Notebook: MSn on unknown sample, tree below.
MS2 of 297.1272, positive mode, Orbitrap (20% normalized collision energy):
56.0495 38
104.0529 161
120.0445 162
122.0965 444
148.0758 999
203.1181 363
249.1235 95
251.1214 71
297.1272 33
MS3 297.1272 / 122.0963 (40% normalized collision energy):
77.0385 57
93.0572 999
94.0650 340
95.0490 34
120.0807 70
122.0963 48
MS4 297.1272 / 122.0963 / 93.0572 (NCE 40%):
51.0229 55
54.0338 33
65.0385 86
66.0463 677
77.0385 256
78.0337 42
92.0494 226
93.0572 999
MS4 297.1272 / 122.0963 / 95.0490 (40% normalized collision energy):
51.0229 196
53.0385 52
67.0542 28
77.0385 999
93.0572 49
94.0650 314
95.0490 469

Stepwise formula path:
C14H21N2O3S+, minus C6H9NO3S gives C8H12N+, minus C2H5 gives C6H7N+
- Which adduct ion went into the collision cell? [M+H]+
- Chemical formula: C14H20N2O3S
- Annotated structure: CCN(C(=O)NC(CCSC)C(=O)O)c1ccccc1
